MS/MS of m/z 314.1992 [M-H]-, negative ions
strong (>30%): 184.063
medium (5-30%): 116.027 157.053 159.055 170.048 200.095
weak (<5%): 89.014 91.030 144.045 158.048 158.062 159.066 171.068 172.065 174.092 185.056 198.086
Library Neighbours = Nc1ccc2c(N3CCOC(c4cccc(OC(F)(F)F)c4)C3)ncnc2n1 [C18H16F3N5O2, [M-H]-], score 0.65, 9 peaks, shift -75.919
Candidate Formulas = C17H25N5O (+1.8 ppm), C16H30ClN3O (-4.0 ppm), C16H29NO5 (+6.0 ppm); 10 CHNOPSFCl formulas within 10 ppm
Formula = C17H25N5O
Smiles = CCC1(CC)C(OC)CC1N(C)c1ncnc2nc(N)ccc12
Name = N4-(2,2-diethyl-3-methoxycyclobutyl)-N4-methylpyrido[2,3-d]pyrimidine-4,7-diamine
Instrument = Bruker timsTOF Pro 2
Collision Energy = 60 eV
Ccs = 181.1
